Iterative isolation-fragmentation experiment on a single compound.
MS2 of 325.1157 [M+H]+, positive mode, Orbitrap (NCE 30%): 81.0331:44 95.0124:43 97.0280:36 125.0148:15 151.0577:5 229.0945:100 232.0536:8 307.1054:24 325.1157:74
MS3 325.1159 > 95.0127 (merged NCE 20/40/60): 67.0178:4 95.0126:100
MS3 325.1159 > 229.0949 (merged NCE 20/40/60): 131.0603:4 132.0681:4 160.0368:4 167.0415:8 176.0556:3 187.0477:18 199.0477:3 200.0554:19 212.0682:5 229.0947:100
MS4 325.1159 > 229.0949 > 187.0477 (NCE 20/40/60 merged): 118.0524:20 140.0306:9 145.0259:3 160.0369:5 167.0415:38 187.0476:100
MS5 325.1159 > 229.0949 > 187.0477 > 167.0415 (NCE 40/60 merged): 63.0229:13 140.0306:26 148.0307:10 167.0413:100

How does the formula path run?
C16H16F3N2O2+ -(C11H13F3N2)-> C5H3O2+
C16H16F3N2O2+ -(C5H4O2)-> C11H12F3N2+ -(C3H6)-> C8H6F3N2+ -(FH)-> C8H5F2N2+
formula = C16H15F3N2O2
smiles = O=C(Nc1cc(C(F)(F)F)ccc1N1CCCC1)c1ccco1
